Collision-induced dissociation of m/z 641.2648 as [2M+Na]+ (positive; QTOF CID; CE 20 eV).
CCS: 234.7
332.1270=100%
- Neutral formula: C16H20FNO4
